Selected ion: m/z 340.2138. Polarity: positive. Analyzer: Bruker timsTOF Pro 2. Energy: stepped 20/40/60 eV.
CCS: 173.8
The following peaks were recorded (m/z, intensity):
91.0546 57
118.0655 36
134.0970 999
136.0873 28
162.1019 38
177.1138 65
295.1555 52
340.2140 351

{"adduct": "[M+H]+", "formula": "C19H25N5O", "smiles": "CN(C)C(C(=O)N1CCCN(c2cccnn2)CC1)c1ccccc1", "name": "2-(dimethylamino)-2-phenyl-1-[4-(pyridazin-3-yl)-1,4-diazepan-1-yl]ethan-1-one"}
